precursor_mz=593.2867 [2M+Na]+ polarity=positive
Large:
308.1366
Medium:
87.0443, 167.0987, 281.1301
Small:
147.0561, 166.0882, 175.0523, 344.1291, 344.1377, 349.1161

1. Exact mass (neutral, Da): 285.1477
2. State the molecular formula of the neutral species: C16H19N3O2
3. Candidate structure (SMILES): COc1ccc(CC2CCN(C(=O)c3cc[nH]n3)C2)cc1
4. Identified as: 3-{3-[(4-methoxyphenyl)methyl]pyrrolidine-1-carbonyl}-1H-pyrazole
5. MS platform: Bruker timsTOF Pro 2
6. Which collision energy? stepped 20/40/60 eV
7. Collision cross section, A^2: 237.7
